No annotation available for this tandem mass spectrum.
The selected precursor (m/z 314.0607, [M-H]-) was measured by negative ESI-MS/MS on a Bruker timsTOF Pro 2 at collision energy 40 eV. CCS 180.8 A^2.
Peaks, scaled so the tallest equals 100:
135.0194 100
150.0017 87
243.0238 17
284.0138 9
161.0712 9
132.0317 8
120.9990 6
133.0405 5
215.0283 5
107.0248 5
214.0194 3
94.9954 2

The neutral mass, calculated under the [M-H]- assumption, is 314.0607 + 1.0073 = 315.0680 Da.
Tolerance 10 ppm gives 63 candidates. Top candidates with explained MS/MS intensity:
C15H13N3O3S +0.7 ppm, 100%
C12H14FN3O4S -2.9 ppm, 100%
C11H17F3NO2PS +3.2 ppm, 98%
C10H14ClN7OS +3.4 ppm, 100%
C9H14N7O2PS +4.0 ppm, 97%
Fragment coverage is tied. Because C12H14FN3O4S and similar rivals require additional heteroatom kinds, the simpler C15H13N3O3S is chosen (+0.7 ppm; RDBE 11).
Interpreting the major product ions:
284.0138 C13H6N3O3S-, loss of C2H6
150.0017 C7H4NOS-, loss of C8H8N2O2
135.0194 C6H3N2O2-, loss of C9H9NOS
133.0405 C7H5N2O-, loss of C8H7NO2S
132.0317 C7H4N2O-, loss of C8H8NO2S
120.9990 C6H3NS-, loss of C9H9N2O3
107.0248 C5H3N2O-, loss of C10H9NO2S
Record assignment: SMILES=CCn1cc(NC(=O)c2csc(-c3ccco3)n2)ccc1=O; formula=C15H13N3O3S
